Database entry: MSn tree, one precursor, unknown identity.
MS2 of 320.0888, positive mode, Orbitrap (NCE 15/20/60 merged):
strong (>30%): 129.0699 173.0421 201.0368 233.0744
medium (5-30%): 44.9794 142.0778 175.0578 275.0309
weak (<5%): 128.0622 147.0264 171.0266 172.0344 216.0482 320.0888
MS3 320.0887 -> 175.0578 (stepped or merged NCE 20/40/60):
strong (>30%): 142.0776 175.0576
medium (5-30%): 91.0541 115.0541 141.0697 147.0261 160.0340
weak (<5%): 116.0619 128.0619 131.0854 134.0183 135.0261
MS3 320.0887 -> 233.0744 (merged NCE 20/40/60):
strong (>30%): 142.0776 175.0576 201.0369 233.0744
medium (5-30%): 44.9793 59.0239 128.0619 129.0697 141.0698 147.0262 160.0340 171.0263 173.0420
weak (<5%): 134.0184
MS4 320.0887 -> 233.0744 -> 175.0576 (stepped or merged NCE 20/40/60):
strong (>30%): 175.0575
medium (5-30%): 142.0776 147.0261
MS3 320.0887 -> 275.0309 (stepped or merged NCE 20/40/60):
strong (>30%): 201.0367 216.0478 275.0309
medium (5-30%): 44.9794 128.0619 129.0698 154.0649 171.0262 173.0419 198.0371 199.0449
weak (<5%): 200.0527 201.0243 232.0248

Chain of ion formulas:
C15H18N3OS2+ -(C4H7N3OS)-> C11H11S+
C15H18N3OS2+ -(C3H5NS)-> C12H13N2OS+ -(CH2N2O)-> C11H11S+
C15H18N3OS2+ -(C2H7N)-> C13H11N2OS2+
Adduct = [M+H]+
Formula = C15H17N3OS2
Smiles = CCNC(=S)NNC(=O)c1csc(C)c1-c1ccccc1
